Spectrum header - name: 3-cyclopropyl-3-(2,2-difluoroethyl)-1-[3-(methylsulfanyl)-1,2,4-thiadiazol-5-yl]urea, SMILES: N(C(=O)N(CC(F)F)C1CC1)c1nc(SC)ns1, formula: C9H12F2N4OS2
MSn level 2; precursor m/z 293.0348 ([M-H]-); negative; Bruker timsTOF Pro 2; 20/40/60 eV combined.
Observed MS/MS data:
>30% | 273.029 [C9H10FN4OS2-]; 253.023 [C9H9N4OS2-]
5-30% | 169.985; 293.036 [C9H11F2N4OS2-]; 180.024 [C7H6N3OS-]; 212.991 [C6H5N4OS2-]; 168.058; 148.051; 170.981 [C4H3N4S2-]; 80.052
<5% | 145.985 [C3H4N3S2-]; 97.982 [C2N3S-]
CCS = 162.6
